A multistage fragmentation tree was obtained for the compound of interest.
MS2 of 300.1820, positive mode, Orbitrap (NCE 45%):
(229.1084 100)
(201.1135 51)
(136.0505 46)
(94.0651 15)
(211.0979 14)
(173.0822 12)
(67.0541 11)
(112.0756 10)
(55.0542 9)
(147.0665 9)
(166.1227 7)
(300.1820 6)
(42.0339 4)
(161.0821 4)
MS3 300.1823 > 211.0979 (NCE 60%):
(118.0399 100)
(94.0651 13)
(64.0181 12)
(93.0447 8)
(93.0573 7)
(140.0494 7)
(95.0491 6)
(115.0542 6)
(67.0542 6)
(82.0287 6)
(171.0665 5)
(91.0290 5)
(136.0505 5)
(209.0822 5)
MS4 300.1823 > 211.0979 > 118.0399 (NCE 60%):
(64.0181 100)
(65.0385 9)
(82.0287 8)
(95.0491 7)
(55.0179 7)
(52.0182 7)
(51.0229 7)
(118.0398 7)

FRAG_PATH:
C16H22N5O+ -(C4H11NO)-> C12H11N4+ -(C6H7N)-> C6H4N3+
Precursor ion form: [M+H]+. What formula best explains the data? C16H21N5O. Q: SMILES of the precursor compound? O=C(NCC1CC1)C1CCCN(c2ncnc3[nH]ccc23)C1.
